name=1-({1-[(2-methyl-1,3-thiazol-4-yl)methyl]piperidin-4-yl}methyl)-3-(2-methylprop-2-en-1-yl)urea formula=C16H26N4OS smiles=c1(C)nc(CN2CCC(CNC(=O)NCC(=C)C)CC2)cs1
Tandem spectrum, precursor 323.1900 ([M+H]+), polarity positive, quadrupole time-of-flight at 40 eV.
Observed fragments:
70.995	0.05
96.081	0.03
112.022	1.00
139.087	0.02
209.112	0.06
252.117	0.23
